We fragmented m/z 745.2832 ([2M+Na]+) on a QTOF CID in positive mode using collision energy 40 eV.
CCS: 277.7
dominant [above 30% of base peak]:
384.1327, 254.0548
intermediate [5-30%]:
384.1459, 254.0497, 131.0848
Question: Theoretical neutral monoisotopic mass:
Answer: 361.1460
Question: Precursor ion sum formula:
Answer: C36H46N6NaO6S2+
Question: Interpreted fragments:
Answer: 131.0848 C10H11+
Question: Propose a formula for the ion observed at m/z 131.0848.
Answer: C10H11+
Question: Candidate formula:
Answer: C18H23N3O3S
Question: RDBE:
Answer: 9
Question: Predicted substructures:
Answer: sulfonamide, benzene ring, pyrazole
Question: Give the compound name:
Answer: N-(5-methyl-2,3-dihydro-1H-inden-1-yl)-1-(oxan-4-yl)-1H-pyrazole-4-sulfonamide
Question: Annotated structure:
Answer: Cc1ccc2c(c1)CCC2NS(=O)(=O)c1cnn(C2CCOCC2)c1
